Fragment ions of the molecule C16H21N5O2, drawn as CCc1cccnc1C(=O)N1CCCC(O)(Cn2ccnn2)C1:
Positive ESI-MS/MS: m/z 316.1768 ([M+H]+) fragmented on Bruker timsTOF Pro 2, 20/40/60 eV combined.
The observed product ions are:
w (0-5%): 79.0549 / 233.1295 / 247.1452 / 165.1144. m (5-30%): 258.1610 / 134.0610 / 229.1347 / 78.0348 / 288.1716 / 77.0394 / 217.1344 / 96.0816. s (30-100%): 106.0660 / 316.1772.
CCS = 166.9
